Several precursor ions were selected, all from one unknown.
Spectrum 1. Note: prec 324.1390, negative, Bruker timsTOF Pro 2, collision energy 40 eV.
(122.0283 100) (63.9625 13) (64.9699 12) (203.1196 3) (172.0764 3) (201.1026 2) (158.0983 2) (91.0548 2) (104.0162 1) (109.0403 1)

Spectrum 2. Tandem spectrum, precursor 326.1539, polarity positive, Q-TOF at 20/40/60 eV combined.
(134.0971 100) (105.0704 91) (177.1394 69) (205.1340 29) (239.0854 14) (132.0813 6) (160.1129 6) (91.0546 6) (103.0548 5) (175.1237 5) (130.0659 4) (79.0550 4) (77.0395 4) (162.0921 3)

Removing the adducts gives 325.1463 from 324.1390 as [M-H]-, 325.1466 from 326.1539 as [M+H]+.
1. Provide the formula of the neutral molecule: C15H23N3O3S
2. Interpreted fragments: from the [M+H]+ precursor, 239.0854 C11H15N2O2S+; 205.1340 C12H17N2O+; 177.1394 C11H17N2+; 134.0971 C9H12N+; 105.0704 C8H9+
3. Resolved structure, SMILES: CC(C)NS(=O)(=O)N1CCCNC(=O)C1Cc1ccccc1
